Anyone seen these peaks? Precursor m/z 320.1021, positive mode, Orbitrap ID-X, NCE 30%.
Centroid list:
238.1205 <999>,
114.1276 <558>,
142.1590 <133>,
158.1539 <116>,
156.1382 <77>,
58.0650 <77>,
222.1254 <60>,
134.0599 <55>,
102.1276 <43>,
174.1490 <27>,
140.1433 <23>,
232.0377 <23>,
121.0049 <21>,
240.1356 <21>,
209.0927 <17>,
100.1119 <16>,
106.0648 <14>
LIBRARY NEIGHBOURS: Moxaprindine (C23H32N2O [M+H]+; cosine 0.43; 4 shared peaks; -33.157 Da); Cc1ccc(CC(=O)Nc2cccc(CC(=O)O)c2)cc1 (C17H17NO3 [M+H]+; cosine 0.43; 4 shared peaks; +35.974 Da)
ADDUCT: [M+H]+
FORMULA: C9H23NO7P2
PRECURSOR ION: C9H24NO7P2+
NEUTRAL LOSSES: H3O4P (phosphoric acid) to 222.1254
SMILES: CCCCCN(C)CCC(O)(P(=O)(O)O)P(=O)(O)O
NAME: Ibandronic Acid
